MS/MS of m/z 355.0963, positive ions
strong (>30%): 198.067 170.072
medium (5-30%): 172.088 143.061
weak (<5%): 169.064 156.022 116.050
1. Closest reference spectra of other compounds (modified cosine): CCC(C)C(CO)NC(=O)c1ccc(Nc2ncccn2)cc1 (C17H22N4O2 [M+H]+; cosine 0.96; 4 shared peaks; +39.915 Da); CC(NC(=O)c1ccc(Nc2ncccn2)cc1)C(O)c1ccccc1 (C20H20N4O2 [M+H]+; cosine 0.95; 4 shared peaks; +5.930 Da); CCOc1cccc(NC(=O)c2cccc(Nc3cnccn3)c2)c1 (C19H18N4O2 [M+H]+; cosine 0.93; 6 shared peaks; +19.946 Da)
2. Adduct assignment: [M+H]+
3. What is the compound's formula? C18H15ClN4O2
4. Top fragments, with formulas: 198.067 C11H8N3O+, 170.072 C10H8N3+, 156.022 C7H7ClNO+
5. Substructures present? amide, methoxy, aniline nitrogen, benzene ring, aryl chloride
6. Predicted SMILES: COc1cc(NC(=O)c2cccc(Nc3cnccn3)c2)ccc1Cl
7. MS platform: Bruker timsTOF Pro 2
8. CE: 40 eV
9. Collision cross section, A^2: 173.8
